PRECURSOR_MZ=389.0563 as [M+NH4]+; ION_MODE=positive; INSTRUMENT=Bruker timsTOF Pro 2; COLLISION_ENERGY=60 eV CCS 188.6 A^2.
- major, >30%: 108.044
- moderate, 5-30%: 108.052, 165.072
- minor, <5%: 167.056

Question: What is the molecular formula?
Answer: C15H14ClNO6S
Question: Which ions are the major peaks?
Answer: 108.044 C6H6NO+
Question: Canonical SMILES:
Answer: COc1cc(S(=O)(=O)Nc2ccc(OCC(=O)O)cc2)ccc1Cl
Question: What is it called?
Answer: 2-[4-(4-chloro-3-methoxybenzenesulfonamido)phenoxy]acetic acid
